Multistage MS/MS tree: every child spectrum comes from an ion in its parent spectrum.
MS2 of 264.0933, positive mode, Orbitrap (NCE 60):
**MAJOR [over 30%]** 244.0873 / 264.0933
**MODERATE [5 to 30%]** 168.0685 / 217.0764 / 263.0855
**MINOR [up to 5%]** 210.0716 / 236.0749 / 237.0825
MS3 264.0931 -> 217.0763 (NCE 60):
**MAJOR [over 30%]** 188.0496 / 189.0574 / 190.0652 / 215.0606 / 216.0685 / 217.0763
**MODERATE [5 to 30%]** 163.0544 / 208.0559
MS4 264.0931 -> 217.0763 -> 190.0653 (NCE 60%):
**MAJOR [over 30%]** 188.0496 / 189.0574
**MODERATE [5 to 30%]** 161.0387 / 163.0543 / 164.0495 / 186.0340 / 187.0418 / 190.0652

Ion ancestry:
C16H11FN3+ -(CH2FN)-> C15H9N2+ -(CHN)-> C14H8N+
{"adduct": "[M+H]+", "formula": "C16H10FN3", "smiles": "Fc1ccc(-c2ccc3c(c2)[nH]c2ccncc23)cn1"}
